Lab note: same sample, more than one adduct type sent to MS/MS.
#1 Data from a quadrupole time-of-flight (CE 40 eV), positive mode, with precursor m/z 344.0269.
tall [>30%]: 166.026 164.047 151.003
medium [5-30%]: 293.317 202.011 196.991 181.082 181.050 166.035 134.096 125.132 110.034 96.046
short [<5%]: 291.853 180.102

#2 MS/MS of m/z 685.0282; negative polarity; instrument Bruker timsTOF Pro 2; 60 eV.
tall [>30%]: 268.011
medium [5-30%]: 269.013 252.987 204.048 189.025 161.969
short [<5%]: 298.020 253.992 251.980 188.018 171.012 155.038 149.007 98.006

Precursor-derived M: 343.0196 from 344.0269 as [M+H]+; 343.0177 from 685.0282 as [2M-H]-.
Formula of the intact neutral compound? C13H13NO6S2. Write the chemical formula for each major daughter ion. from the [2M-H]- precursor, 268.011 C11H10NO3S2-, 251.980 C10H6NO3S2-, 171.012 C7H7O3S-, 161.969 C4H4NO2S2-, 98.006 C4H4NS-. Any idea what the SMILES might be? COc1cc(S(=O)(=O)Nc2ccsc2)cc(C(=O)O)c1OC.
